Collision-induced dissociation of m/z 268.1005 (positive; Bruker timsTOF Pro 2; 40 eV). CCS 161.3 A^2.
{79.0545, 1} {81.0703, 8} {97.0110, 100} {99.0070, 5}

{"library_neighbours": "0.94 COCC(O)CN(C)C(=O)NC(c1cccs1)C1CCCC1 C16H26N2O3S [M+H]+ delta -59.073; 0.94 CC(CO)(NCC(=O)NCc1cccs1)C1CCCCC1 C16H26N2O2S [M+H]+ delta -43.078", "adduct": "[M+H]+", "neutral_mass": "267.0929", "formula": "C13H17NO3S", "smiles": "O=C(O)C1CCCC(C(=O)NCc2ccsc2)C1", "name": "3-{[(thiophen-3-yl)methyl]carbamoyl}cyclohexane-1-carboxylic acid"}
